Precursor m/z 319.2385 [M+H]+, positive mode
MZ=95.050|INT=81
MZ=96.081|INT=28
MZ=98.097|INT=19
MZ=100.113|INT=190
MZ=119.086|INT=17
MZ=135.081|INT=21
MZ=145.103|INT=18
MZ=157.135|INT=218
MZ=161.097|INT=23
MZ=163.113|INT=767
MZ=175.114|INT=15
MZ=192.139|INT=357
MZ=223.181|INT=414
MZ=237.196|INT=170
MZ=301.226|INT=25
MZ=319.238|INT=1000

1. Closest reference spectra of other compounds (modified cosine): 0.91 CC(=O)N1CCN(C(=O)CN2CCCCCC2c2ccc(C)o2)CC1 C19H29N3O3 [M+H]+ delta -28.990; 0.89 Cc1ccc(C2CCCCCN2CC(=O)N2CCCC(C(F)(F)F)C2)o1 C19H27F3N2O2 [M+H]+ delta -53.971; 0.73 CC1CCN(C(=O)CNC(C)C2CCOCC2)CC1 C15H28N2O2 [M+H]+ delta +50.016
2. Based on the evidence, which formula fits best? C19H30N2O2
3. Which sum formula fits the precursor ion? C19H31N2O2+
4. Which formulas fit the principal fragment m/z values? 223.181 C13H23N2O+; 192.139 C12H18NO+; 163.113 C11H15O+
5. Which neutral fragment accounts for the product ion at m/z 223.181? C6H8O
6. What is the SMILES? Cc1ccc(C2CCCCCN2CC(=O)N2CCCC(C)C2)o1
7. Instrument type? Bruker timsTOF Pro 2
8. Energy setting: 20 eV
9. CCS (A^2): 179.4
